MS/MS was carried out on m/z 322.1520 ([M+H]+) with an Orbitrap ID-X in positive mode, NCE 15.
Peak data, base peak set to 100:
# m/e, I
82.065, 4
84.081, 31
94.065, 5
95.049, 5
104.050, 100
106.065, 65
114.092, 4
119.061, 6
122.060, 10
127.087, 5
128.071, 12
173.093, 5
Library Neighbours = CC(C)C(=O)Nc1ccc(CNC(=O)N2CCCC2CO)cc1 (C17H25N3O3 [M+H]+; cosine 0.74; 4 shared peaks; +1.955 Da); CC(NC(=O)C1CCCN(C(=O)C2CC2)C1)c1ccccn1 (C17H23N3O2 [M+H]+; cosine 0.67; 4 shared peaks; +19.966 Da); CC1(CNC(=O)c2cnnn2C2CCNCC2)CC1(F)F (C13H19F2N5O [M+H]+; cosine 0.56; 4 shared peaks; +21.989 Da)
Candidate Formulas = C9H22F3N5O2S (+0.3 ppm), C12H24N3O5P (-2.0 ppm), C14H19N5O4 (+3.2 ppm), C12H16FN9O (-4.5 ppm); 14 CHNOPSFCl formulas within 5 ppm
Formula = C14H19N5O4
Smiles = OC(=O)C(N)CCCCNC(=O)OCc1ccccc1N=[N+]=[N-]
